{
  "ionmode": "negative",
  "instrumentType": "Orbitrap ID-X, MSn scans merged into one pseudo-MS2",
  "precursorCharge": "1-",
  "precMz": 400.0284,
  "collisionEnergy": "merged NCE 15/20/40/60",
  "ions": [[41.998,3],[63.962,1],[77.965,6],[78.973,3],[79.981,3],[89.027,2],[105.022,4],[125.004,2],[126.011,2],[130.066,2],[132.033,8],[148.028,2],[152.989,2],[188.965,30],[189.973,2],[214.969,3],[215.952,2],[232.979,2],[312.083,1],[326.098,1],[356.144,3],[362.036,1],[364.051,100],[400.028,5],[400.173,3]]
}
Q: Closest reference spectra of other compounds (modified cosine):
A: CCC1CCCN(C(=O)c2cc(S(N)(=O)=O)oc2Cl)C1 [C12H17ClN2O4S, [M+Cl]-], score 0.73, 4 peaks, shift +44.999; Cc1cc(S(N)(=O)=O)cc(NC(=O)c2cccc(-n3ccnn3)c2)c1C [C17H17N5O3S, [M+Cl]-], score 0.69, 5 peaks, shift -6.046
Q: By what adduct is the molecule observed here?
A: [M+Cl]-
Q: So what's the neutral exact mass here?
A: 365.0601
Q: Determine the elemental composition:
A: C16H16ClN3O3S
Q: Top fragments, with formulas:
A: 364.051 C16H15ClN3O3S-, 77.965 NO2S-, 41.998 CNO-
Q: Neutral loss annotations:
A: ClH (hydrogen chloride) to 364.051
Q: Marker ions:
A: 41.998 = cyanate
Q: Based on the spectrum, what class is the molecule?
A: Benzenesulfonamides
Q: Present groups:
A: amide; aniline nitrogen; sulfonamide; benzene ring; aryl chloride
Q: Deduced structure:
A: CC1Cc2ccccc2N1NC(=O)c1ccc(Cl)c(S(N)(=O)=O)c1
Q: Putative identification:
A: Indapamide
